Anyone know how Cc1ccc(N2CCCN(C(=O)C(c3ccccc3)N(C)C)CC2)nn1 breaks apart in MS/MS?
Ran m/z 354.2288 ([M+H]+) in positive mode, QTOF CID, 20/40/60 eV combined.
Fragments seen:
tall (30-100%) at m/z 134.0975,354.2299.
medium (5-30%) at m/z 91.0549,191.1297,309.1711.
short (0-5%) at m/z 118.0662,150.1034,176.1190.
Ion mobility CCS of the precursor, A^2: 178.2
